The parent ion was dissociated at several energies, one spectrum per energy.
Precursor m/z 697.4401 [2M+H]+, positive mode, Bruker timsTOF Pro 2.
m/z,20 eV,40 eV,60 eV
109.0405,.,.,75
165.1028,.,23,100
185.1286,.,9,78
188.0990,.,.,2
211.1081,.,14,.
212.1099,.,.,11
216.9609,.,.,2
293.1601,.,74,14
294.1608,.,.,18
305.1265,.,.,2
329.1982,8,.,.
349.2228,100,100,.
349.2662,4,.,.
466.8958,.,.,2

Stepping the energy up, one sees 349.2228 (C18H29N4O3+) lose its lead to 165.1028 (C9H13N2O+).
{"formula": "C18H28N4O3", "smiles": "n1(C(C)(C)C)cc(C(=O)N2CCC3OCCN(C(C)=O)C3C2)c(C)n1", "name": "1-[6-(1-tert-butyl-3-methyl-1H-pyrazole-4-carbonyl)-octahydro-2H-pyrido[4,3-b][1,4]oxazin-4-yl]ethan-1-one"}
